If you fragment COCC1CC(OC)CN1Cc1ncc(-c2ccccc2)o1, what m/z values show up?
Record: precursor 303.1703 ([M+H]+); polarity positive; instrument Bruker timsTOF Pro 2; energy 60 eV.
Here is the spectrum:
> 30 %: [103.0552]
5–30 %: [77.0400 [C6H5+], 86.0610 [C4H8NO+], 94.0663 [C6H8N+], 96.0820 [C6H10N+], 105.0347, 158.1183 [C8H16NO2+]]
